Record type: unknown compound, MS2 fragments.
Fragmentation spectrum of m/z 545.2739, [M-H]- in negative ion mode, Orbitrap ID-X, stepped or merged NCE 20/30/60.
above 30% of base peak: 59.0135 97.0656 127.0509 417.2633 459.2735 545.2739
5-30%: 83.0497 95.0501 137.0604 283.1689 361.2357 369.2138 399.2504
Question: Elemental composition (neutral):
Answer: C30H42O9
Question: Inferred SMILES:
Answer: CC(=O)OC1CC(OC(C)=O)C2(C)C(CC(O)C3(C)C2CCC2(C)C(C4=CC(=O)OC4O)CC4OC423)C1(C)C
